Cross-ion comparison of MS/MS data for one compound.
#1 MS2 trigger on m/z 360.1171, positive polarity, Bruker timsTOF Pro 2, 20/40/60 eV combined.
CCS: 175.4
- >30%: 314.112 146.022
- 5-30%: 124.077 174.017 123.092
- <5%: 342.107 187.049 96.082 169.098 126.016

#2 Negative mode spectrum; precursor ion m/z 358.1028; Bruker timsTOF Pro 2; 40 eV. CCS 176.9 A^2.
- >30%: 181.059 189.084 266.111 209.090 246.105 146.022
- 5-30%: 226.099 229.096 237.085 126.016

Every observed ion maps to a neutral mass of 359.1098 from 360.1171 as [M+H]+, 359.1101 from 358.1028 as [M-H]-.
FORMULA: C15H16F3N3O4
FRAGMENTS: from the [M-H]- precursor, 266.111 C13H14F2N3O-, 237.085 C12H11F2N2O-, 229.096 C11H12F3N2-, 226.099 C13H12N3O-, 146.022 C6H3F3N-
SMILES: CNC(=O)C1CCC(C(=O)O)N(C(=O)c2ccc(C(F)(F)F)cn2)C1
